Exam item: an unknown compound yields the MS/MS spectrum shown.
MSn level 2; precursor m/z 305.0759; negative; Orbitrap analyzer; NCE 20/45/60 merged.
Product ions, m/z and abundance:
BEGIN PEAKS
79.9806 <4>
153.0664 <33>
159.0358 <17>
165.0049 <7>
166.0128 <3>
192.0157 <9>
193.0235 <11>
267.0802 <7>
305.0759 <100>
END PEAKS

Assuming [M-H]-, what neutral mass results? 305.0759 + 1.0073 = 306.0832 Da.
For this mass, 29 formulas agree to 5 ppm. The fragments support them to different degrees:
C15H15FN2O2S -2.1 ppm, 92%
C10H10N8O4 +2.2 ppm, 69%
C10H18N4O3S2 +3.7 ppm, 85%
Selected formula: C15H15FN2O2S (error -2.1 ppm, RDBE 9).
Subformula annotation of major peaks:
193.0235 C9H6FN2S-, loss of C6H8O2
192.0157 C9H5FN2S-, loss of C6H9O2
Q: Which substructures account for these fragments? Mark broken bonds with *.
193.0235 *Nc1ncc(-c2ccc(F)cc2)s1
192.0157 *Nc1ncc(-c2ccc(F)cc2)s1
The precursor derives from N-[5-(4-fluorophenyl)-1,3-thiazol-2-yl]-2-methyloxolane-3-carboxamide (C15H15FN2O2S), SMILES CC1OCCC1C(=O)Nc1ncc(-c2ccc(F)cc2)s1.
